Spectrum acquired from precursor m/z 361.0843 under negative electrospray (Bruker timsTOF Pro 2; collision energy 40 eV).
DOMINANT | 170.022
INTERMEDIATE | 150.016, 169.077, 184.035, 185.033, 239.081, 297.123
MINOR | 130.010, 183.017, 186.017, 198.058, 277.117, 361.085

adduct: [M-H]-
formula: C15H17F3N2O3S
smiles: O=S(=O)(NC1(CC)CCOCC1)c1ccc(C(F)(F)F)c(C#N)c1
name: 3-cyano-N-(4-ethyloxan-4-yl)-4-(trifluoromethyl)benzene-1-sulfonamide
